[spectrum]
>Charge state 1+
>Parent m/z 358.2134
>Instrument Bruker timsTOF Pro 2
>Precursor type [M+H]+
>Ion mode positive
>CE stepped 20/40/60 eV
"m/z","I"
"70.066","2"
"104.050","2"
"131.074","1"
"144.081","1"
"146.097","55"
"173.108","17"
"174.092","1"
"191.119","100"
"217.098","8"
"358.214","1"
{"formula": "C20H27N3O3", "name": "3-(octahydro-1-benzofuran-4-yl)-1-(2-oxo-1-phenylpiperidin-3-yl)urea", "smiles": "O=C(NC1CCCN(c2ccccc2)C1=O)NC1CCCC2OCCC12"}
